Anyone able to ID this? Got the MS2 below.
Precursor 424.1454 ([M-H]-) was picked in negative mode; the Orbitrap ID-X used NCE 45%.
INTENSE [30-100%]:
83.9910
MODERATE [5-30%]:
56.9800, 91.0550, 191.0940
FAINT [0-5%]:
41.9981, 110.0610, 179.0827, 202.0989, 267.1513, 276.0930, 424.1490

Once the [M-H]- adduct is accounted for, M = 424.1454 + 1.0073 = 425.1527 Da.
Got 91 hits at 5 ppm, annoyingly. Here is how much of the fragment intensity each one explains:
C13H25ClFN9O2S +0.5 ppm, 100%
C15H29Cl2N7OS -1.1 ppm, 100%
C21H23N5O3S +1.2 ppm, 100%
C18H24FN5O4S -1.5 ppm, 100%
Tie-break: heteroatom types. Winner C21H23N5O3S (+1.2 ppm, RDBE 13); runner-up C15H29Cl2N7OS needs more element kinds.
Product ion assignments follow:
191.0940 C9H11N4O-, loss of C12H11NO2S
91.0550 C7H7-, loss of C14H15N5O3S
83.9910 C3H2NS-, loss of C18H20N4O3
41.9981 CNO-, loss of C20H22N4O2S; cyanate
Bond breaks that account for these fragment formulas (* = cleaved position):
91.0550 *Cc1ccccc1
83.9910 *c1cncs1
Note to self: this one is O=C(c1cncs1)N1CCC(Cc2cn(CCc3ccccc3)nn2)(C(=O)O)CC1, C21H23N5O3S.
